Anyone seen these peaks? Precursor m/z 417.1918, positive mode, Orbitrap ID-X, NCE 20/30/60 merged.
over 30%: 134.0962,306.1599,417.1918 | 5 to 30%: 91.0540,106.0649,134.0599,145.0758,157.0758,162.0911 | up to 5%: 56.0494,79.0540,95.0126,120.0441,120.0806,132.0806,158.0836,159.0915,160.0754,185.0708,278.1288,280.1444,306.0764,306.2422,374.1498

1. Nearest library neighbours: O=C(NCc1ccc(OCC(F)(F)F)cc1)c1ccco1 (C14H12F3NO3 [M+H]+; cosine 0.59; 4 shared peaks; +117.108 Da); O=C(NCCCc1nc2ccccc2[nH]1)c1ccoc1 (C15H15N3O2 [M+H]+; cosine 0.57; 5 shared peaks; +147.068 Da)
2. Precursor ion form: [M+H]+
3. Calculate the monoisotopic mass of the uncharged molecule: 416.1848
4. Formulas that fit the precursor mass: C24H24N4O3 (-0.8 ppm), C16H28N6O5S (+0.8 ppm), C10H26F5N8O2P (+2.1 ppm), C19H33ClF3O2P (-3.3 ppm); 64 CHNOPSFCl formulas within 5 ppm
5. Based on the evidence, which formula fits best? C24H24N4O3
6. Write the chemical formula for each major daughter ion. 306.1599 C19H20N3O+; 162.0911 C10H12NO+; 157.0758 C10H9N2+; 145.0758 C9H9N2+; 134.0962 C9H12N+; 134.0599 C8H8NO+; 106.0649 C7H8N+; 91.0540 C7H7+
7. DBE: 15
8. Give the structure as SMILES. CCN(C(=O)Cn1c(C(C)NC(=O)c2ccco2)nc2ccccc21)c1ccccc1
